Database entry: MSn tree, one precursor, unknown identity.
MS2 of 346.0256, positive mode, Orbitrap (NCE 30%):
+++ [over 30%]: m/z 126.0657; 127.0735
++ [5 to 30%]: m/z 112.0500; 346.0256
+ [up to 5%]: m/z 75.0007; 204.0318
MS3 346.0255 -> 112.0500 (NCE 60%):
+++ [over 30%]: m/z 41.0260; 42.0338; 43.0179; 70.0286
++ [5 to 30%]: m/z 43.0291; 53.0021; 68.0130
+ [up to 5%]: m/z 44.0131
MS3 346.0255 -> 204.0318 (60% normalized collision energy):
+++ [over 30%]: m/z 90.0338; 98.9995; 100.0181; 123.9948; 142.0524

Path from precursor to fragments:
C12H13ClN3O5S+ -(C8H7ClO4S)-> C4H6N3O+
{"adduct": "[M+H]+", "formula": "C12H12ClN3O5S", "smiles": "COc1cc(NS(=O)(=O)c2ccc(C(=O)O)c(Cl)c2)nn1C"}
